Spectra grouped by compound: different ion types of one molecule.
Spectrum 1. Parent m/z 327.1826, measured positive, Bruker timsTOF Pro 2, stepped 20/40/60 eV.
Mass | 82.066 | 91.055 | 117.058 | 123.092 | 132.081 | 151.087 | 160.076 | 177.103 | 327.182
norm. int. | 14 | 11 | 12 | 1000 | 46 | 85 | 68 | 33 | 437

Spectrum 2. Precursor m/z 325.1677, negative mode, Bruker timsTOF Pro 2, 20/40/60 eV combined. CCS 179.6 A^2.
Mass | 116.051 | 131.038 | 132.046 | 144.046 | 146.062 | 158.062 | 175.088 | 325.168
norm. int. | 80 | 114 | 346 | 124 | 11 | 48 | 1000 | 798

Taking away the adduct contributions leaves 326.1753 from 327.1826 as [M+H]+, 326.1750 from 325.1677 as [M-H]-.
MolecularFormula: C18H22N4O2
List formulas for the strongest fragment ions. from the [M+H]+ precursor, 177.103 C10H13N2O+; 160.076 C10H10NO+; 151.087 C8H11N2O+; 132.081 C9H10N+; 123.092 C7H11N2+
Inferred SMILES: Cc1nn(C)c(C)c1CC(=O)NCCN1C(=O)Cc2ccccc21
Putative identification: N-[2-(2-oxo-2,3-dihydro-1H-indol-1-yl)ethyl]-2-(1,3,5-trimethyl-1H-pyrazol-4-yl)acetamide
